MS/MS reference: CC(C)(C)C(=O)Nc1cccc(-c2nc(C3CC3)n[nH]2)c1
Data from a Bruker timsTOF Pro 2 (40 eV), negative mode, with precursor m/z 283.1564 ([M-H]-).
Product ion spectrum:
(198.091 | 100); (225.078 | 14) = C12H9N4O-; (267.129 | 11); (283.157 | 27) = C16H19N4O-
